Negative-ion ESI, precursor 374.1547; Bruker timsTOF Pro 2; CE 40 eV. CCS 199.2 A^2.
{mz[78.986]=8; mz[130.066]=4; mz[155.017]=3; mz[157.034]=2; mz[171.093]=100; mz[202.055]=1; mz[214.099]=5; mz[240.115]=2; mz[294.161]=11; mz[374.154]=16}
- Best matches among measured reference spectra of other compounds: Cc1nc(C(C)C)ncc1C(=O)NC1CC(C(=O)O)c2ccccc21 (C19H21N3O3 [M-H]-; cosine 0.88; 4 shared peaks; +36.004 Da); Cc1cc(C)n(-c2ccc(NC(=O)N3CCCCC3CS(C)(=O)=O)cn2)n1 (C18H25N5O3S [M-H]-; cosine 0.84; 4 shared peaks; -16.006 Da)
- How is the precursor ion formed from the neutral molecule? [M-H]-
- What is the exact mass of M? 375.1617
- Which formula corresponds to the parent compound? C19H25N3O3S
- Exercise: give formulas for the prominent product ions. 294.161 C18H20N3O-, 171.093 C11H11N2-, 78.986 CH3O2S-
- Functional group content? amide, sulfone, benzene ring, pyrazole
- Predicted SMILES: Cc1ccc(-c2cc(C(=O)NC3CCC(S(C)(=O)=O)CC3)[nH]n2)cc1C
